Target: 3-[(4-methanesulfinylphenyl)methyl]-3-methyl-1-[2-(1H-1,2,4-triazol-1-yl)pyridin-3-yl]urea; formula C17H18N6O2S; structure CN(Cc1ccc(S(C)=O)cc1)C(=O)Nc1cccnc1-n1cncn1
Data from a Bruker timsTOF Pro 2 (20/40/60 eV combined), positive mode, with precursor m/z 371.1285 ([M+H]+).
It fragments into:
107.0499; 100,
133.0496; 9,
134.0381; 9,
153.0373; 70,
161.0465; 25,
184.0796; 89,
188.0573; 74,
371.1293; 14
Ion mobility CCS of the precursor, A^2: 175.1
